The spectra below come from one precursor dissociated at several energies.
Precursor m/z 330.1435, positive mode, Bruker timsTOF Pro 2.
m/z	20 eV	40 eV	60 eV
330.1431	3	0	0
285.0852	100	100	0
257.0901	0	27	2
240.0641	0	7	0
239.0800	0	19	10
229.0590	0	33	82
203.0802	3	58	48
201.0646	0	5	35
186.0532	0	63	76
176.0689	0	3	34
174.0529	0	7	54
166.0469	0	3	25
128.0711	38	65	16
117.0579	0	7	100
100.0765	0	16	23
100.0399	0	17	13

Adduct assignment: [M+H]+. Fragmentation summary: 285.0852 C13H12F3N2O2+; 257.0901 C12H12F3N2O+; 239.0800 C12H10F3N2+; 229.0590 C10H8F3N2O+; 203.0802 C9H10F3N2+; 201.0646 C9H8F3N2+; 186.0532 C9H7F3N+; 176.0689 C8H9F3N+. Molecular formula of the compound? C15H18F3N3O2. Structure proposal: CCNC(=O)CCC(=O)N1CCc2ncc(C(F)(F)F)cc2C1. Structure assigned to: N-ethyl-4-oxo-4-[3-(trifluoromethyl)-5,6,7,8-tetrahydro-1,6-naphthyridin-6-yl]butanamide.
